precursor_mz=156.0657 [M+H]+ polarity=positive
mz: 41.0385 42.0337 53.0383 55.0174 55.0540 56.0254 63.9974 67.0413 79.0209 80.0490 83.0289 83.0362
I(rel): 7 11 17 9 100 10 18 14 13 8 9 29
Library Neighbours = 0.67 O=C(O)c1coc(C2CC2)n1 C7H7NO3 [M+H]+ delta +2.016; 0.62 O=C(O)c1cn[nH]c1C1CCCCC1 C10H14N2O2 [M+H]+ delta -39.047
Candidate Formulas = C7H9NO3 (+1.2 ppm), C5H11F2NS (+2.6 ppm)
Formula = C7H9NO3
Smiles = CCCc1coc(C(=O)O)n1
Instrument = Orbitrap ID-X
Collision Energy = NCE 60%
